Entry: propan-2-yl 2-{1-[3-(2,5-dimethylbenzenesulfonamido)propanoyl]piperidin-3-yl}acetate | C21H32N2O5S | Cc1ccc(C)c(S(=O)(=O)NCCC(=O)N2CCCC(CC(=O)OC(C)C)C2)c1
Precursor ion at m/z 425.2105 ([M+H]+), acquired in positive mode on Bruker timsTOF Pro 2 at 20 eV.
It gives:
425.2115 100 C21H33N2O5S+
126.0923 92 C7H12NO+
383.1644 74 C18H27N2O5S+
365.1529 24 C18H25N2O4S+
198.0587 10 C9H12NO2S+
385.1630 7
240.0691 6 C11H14NO3S+
186.1493 5 C10H20NO2+
144.1028 3 C7H14NO2+
367.1522 2
